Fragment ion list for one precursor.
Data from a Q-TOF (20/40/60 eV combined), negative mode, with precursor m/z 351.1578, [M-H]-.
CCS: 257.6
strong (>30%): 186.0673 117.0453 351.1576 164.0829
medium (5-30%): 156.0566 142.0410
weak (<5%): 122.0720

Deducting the [M-H]- adduct from the precursor gives 351.1578 + 1.0073 = 352.1651 Da.
Accurate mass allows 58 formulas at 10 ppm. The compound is C18H20N6O2 (+0.9 ppm, 12 rings plus double bonds).
So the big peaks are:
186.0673 C10H8N3O-, loss of C8H11N3O
164.0829 C8H10N3O-, loss of C10H9N3O
156.0566 C9H6N3-, loss of C9H13N3O2
142.0410 C8H4N3-, loss of C10H15N3O2
122.0720 C6H8N3-, loss of C12H11N3O2
117.0453 C7H5N2-, loss of C11H14N4O2
Result: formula C18H20N6O2, SMILES O=C(c1n[nH]c2ccccc12)N1CCOC(c2ccnc(N(C)C)n2)C1
